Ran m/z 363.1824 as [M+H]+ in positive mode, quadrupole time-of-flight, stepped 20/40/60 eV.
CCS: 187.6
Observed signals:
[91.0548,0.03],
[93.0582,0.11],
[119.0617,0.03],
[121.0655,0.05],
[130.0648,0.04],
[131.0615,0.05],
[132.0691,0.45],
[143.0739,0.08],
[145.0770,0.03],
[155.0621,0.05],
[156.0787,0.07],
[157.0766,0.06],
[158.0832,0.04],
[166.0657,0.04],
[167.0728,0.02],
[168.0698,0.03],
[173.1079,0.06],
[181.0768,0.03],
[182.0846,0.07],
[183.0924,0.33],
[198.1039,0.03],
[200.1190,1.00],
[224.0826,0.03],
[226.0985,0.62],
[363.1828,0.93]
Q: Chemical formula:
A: C21H22N4O2
Q: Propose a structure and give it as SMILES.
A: COc1ccccc1CNC(=O)Nc1c2c(nn1-c1ccccc1)CCC2
